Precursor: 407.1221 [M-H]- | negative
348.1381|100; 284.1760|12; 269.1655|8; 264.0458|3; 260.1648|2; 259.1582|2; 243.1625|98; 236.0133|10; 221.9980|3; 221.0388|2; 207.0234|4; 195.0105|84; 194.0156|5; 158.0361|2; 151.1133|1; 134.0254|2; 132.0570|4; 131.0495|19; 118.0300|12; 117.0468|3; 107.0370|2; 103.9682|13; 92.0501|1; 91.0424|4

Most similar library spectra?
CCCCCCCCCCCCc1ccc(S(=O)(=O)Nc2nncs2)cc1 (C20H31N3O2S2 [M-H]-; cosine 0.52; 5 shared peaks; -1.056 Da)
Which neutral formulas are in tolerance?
C18H24N4O3S2 (+1.0 ppm), C21H18ClFN6 (+6.9 ppm), C19H14F2N8O (+8.6 ppm); 192 CHNOPSFCl formulas within 10 ppm
Write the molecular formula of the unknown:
C18H24N4O3S2
Fragment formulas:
194.0156 C8H6N2O2S-, 118.0300 C7H4NO-, 91.0424 C6H5N-
Top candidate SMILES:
CC(CC(=O)Nc1ccc(S(=O)(=O)Nc2nncs2)cc1)C1CCCCC1
Compound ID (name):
3-cyclohexyl-N-{4-[(1,3,4-thiadiazol-2-yl)sulfamoyl]phenyl}butanamide
Instrument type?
Bruker timsTOF Pro 2
CE:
60 eV
Collision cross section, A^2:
193.1
